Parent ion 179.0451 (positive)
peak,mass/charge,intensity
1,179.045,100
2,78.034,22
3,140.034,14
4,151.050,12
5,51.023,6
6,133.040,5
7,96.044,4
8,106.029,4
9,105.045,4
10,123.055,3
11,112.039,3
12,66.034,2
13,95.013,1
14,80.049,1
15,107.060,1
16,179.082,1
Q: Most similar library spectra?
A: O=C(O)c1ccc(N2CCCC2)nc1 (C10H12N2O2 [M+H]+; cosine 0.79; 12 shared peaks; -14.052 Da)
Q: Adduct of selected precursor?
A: [M+H]+
Q: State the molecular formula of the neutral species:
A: C8H6N2O3
Q: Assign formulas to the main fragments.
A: 151.050 C7H7N2O2+; 133.040 C7H5N2O+; 105.045 C6H5N2+
Q: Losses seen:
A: CO (carbon monoxide) to 151.050; CH2O2 (formic acid (or H2O + CO)) to 133.040
Q: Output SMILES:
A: Oc1cn2cc(C(=O)O)ccc2n1
Q: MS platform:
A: Orbitrap ID-X
Q: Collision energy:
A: merged NCE 15/20/45/60
